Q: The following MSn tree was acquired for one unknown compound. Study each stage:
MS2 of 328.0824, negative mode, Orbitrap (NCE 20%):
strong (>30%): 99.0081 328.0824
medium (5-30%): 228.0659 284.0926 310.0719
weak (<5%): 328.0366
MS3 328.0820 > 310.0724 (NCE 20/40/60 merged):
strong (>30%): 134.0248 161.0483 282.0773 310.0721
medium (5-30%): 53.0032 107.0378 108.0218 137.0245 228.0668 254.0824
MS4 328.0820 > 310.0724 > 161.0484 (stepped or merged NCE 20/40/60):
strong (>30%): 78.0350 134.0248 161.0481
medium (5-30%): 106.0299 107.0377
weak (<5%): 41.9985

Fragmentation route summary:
C17H14NO6- -(H2O)-> C17H12NO5- -(C8H5O3)-> C9H7NO2-
Question: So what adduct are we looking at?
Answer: [M-H]-
Question: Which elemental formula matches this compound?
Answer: C17H15NO6
Question: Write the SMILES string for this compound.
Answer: O=C(O)CCC(=O)Nc1ccc(Oc2ccc3c(c2)OCO3)cc1
